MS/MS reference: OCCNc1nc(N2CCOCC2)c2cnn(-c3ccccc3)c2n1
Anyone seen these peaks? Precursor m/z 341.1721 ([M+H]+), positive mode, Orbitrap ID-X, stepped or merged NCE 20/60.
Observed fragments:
mz_values: [44.0493,168.0553,170.0709,184.0866,194.0708,209.0819,210.0769,211.0974,236.0926,238.1079,251.1043,265.1191,279.1351,297.1456,323.1613,341.1717]
intensity_values: [40,36,30,43,52,60,43,100,86,28,22,22,58,28,142,1000]
ann: ["C2H6N+",null,null,null,null,"C12H9N4+","C11H8N5+",null,"C13H10N5+","C13H12N5+","C13H11N6+","C14H13N6+","C15H15N6+","C15H17N6O+","C17H19N6O+","C17H21N6O2+"]
